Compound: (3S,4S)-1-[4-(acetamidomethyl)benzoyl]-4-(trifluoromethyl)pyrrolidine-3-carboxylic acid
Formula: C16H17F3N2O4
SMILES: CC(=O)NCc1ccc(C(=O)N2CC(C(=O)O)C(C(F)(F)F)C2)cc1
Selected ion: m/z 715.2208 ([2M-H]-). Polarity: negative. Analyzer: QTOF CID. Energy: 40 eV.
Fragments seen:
Big peaks [> 30 %]:
357.107 [C16H16F3N2O4-]
Mid-size peaks [5–30 %]:
173.072 [C10H9N2O-], 337.101 [C16H15F2N2O4-]
Small peaks [≤ 5 %]:
203.082 [C11H11N2O2-], 273.104 [C15H14FN2O2-]
